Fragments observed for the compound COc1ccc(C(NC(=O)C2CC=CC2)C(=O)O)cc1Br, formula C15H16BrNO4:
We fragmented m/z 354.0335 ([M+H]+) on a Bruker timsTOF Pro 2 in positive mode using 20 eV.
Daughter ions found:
m=67.055 h=0.04 = C5H7+ | m=95.050 h=0.05 = C6H7O+ | m=164.047 h=0.09 | m=213.987 h=0.14 = C8H9BrNO+ | m=242.965 h=1.00 = C9H8BrO3+ |
m=308.028 h=0.02 = C14H15BrNO2+
